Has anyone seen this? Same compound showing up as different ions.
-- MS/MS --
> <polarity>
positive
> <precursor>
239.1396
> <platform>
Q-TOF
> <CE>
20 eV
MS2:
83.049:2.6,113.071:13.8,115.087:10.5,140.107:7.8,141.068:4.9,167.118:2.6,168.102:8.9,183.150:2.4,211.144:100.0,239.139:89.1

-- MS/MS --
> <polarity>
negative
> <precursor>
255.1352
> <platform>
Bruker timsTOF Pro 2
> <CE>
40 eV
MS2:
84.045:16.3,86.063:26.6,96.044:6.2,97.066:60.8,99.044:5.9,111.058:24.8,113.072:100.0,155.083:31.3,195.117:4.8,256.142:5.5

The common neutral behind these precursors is 256.1429 from 239.1396 as [M+H-H2O]+, 256.1425 from 255.1352 as [M-H]-.
Question: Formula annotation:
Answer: C12H20N2O4
Question: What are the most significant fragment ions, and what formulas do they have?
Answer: from the [M+H-H2O]+ precursor, 211.144 C11H19N2O2+, 168.102 C9H14NO2+, 140.107 C8H14NO+, 115.087 C5H11N2O+, 113.071 C5H9N2O+
Question: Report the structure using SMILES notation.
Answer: CC1C(=O)NCCN1C(=O)CC(C)(C)CC(=O)O
